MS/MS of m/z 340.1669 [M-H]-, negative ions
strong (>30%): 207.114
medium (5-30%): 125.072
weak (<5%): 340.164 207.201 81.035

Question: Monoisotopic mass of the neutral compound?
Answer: 341.1739
Question: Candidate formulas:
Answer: C19H23N3O3 (+0.7 ppm), C12H29ClN5O2P (-1.7 ppm), C13H28ClN3O5 (+7.1 ppm); 43 CHNOPSFCl formulas within 10 ppm
Question: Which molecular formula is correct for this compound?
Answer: C19H23N3O3
Question: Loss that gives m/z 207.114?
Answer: C8H7NO
Question: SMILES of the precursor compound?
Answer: Cc1ccc(NC(=O)N2CCC(NC(=O)c3ccc(C)o3)CC2)cc1
Question: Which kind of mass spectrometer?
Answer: Bruker timsTOF Pro 2
Question: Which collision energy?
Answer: 20 eV
Question: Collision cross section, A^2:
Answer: 185.5
